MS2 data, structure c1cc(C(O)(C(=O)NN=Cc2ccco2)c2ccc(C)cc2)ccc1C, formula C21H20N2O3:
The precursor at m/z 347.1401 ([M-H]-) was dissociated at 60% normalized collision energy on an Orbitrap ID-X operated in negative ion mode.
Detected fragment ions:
81.0452 = 100 C4H5N2-; 109.0400 = 33 C5H5N2O-; 119.0495 = 31 C8H7O-; 41.9980 = 22 CNO-; 81.0339 = 16
209.0962 = 9 C15H13O-; 107.0244 = 9 C5H3N2O-; 91.0549 = 4 C7H7-
